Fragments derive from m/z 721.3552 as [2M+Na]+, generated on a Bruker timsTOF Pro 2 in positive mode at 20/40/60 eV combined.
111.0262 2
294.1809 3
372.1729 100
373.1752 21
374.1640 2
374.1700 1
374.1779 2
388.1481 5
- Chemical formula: C18H27N3O2S
- What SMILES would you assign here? Cc1ccc(CN2CCC(CN(C)C(=O)C3CCCC(=O)N3)C2)s1
